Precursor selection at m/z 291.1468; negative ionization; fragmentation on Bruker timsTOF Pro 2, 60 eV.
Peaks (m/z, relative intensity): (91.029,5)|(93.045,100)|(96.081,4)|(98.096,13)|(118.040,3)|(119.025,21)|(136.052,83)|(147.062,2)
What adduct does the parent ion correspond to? [M-H]-. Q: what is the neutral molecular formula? C14H20N4O3. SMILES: CC1CN(C(=O)Nc2ccc(C(N)=O)nc2)C(C)CCO1.
